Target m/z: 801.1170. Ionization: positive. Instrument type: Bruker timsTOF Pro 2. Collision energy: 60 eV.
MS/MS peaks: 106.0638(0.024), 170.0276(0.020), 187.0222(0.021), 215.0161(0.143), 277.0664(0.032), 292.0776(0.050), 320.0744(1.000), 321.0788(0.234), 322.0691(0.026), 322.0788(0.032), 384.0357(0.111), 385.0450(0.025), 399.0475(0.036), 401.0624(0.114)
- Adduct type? [2M+H]+
- Which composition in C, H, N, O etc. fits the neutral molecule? C19H16N2O4S2
- Which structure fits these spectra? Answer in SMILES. NS(=O)(=O)c1ccc(CNC(=O)c2cc3c(s2)-c2ccccc2OC3)cc1
- Annotated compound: N-[(4-sulfamoylphenyl)methyl]-4H-thieno[3,2-c]chromene-2-carboxamide
